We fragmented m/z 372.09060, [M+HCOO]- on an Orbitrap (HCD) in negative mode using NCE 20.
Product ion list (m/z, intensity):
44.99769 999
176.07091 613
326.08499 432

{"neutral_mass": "327.0929", "formula": "C18H17NO3S", "smiles": "Cc1ccccc1C(=O)NCC(O)c1ccc(-c2ccsc2)o1"}
